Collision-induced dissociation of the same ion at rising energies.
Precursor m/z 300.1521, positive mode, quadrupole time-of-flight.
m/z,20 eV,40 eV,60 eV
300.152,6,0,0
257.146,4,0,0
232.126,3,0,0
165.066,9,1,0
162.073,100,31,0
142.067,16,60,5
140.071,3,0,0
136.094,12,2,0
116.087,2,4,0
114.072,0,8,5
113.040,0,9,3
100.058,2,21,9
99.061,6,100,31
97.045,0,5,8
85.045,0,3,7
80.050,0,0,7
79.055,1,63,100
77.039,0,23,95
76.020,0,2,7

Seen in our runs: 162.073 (C7H10F2NO+) tops the low-energy scan, 79.055 (C6H7+) tops the high-energy scan.
Question: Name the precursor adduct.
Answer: [M+H]+
Question: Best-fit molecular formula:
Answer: C14H19F2N3O2
Question: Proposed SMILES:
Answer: Cc1noc(C2CC2)c1NC(=O)N1CCCC(F)(F)CC1
